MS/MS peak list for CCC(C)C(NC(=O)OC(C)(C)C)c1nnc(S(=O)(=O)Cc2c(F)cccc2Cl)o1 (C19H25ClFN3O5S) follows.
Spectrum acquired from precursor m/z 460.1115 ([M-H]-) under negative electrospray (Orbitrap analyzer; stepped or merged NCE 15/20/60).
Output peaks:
ions <- data.frame(MZ = c(41.9979, 109.0762, 137.0709, 180.0764, 254.1496, 460.1111),
  y = c(30, 3, 5, 15, 100, 4))
